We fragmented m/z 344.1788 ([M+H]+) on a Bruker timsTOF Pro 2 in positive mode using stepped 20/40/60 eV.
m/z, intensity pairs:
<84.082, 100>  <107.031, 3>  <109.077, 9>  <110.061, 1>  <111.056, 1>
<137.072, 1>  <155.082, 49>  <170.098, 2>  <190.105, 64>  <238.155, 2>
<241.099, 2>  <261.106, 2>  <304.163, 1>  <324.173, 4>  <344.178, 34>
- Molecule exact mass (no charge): 343.1707
- For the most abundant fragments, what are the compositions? 190.105 C9H14F2NO+; 109.077 C6H9N2+; 84.082 C5H10N+
- Identify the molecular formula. C16H23F2N3O3
- What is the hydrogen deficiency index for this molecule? 6
- Proposed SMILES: CC(F)(F)CC(=O)N1CCCCC1c1nnc(C2CCOCC2)o1
